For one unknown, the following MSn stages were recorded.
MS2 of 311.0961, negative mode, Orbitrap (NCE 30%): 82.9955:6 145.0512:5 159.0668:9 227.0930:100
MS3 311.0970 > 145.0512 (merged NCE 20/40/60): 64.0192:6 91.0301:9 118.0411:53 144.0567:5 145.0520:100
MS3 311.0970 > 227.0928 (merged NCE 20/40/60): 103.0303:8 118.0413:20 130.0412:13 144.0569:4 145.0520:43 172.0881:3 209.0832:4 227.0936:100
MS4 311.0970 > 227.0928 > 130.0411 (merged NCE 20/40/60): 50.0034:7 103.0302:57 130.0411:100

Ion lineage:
C16H15N4OS- -(C9H10OS)-> C7H5N4-
C16H15N4OS- -(C4H4S)-> C12H11N4O- -(C5H7NO)-> C7H4N3-
- By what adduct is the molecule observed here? [M-H]-
- Suggest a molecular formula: C16H16N4OS
- Any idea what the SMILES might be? s1cccc1C(O)(CNc1ncnc2ncccc12)C1CC1
